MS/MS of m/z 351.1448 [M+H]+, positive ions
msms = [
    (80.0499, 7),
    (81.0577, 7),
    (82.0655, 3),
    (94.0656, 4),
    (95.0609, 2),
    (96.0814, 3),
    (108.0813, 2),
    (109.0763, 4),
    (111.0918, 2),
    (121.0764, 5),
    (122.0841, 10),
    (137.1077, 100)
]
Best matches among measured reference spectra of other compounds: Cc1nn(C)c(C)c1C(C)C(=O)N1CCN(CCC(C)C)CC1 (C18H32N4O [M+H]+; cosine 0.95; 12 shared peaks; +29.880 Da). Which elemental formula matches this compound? C14H18F4N4O2. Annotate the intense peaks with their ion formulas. 137.1077 C8H13N2+, 122.0841 C7H10N2+, 121.0764 C7H9N2+, 109.0763 C6H9N2+, 80.0499 C5H6N+. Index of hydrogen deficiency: 6. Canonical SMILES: Cc1nn(C)c(C)c1C(C)c1nc(COCC(F)(F)C(F)F)no1. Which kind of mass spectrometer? Bruker timsTOF Pro 2. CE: 60 eV. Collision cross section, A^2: 171.3.
